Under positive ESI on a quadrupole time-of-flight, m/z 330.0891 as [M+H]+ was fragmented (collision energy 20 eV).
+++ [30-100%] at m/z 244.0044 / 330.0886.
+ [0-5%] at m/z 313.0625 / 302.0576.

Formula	C14H14F3N3OS
Precursor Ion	C14H15F3N3OS+
Fragments	313.0625 C14H12F3N2OS+; 244.0044 C10H5F3NOS+
Neutral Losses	H3N (ammonia) to 313.0625
Smiles	Cc1c(C(=O)N2CCC(N)C2)sc2nc(C(F)(F)F)ccc12
